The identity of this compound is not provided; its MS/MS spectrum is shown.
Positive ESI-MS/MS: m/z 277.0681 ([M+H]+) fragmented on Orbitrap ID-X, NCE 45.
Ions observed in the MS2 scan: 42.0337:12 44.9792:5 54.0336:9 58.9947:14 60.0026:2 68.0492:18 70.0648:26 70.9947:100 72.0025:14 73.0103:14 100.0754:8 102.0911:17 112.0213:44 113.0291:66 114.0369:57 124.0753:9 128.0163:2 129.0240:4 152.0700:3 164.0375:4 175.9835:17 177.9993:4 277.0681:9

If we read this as [M+H]+, the neutral should be 277.0681 - 1.0073 = 276.0608 Da.
Considering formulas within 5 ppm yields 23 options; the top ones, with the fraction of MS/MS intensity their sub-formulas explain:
C8H10F2N6OS +1.2 ppm, 96%
C10H14ClFN4S -1.3 ppm, 85%
C10H16N2O3S2 +2.1 ppm, 100%
C6H15F2N4O2PS -4.8 ppm, 96%
Evidence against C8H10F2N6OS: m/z 102.0911 is matched only by C5H12NO+ from C10H16N2O3S2.
The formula C10H16N2O3S2 best accounts for the observed fragments, at +2.1 ppm and RDBE 4.
My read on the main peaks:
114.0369 C5H8NS+, loss of C5H9NO3S
113.0291 C5H7NS+, loss of C5H10NO3S
112.0213 C5H6NS+, loss of C5H11NO3S
70.0648 C4H8N+, loss of C6H9NO3S2; pyrrolinium (proline/pyrrolidine immonium)
68.0492 C4H6N+, loss of C6H11NO3S2
Annotation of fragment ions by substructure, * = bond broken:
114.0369 *c1sc(C)nc1C
113.0291 *c1sc(C)nc1C
112.0213 *c1sc(C)nc1C
70.0648 *C1CCN(*)C1
Hence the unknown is Cc1nc(C)c(S(=O)(=O)N2CCC(OC)C2)s1, corresponding to C10H16N2O3S2.
